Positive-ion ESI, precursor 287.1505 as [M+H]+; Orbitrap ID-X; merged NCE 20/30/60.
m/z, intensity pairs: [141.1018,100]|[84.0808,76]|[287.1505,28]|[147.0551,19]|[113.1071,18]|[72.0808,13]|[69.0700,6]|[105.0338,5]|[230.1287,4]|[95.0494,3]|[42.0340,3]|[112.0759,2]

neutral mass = 286.1430
formula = C15H18N4O2
fragments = 147.0551 C8H7N2O+; 141.1018 C7H13N2O+; 84.0808 C5H10N+
groups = lactam; secondary amine; benzene ring
smiles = c1ccc(-c2nnc(CNC3C(=O)NCC3(C)C)o2)cc1
name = 4,4-dimethyl-3-{[(5-phenyl-1,3,4-oxadiazol-2-yl)methyl]amino}pyrrolidin-2-one
